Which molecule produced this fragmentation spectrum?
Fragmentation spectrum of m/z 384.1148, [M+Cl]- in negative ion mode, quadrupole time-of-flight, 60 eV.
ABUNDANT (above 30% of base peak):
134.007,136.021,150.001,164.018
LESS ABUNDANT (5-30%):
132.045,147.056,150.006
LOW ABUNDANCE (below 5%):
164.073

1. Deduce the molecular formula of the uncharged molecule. C17H23N3O3S
2. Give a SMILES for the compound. C1CN(C(C)(C)CNC(=O)Cn2ccc(=O)c3sccc32)CCO1
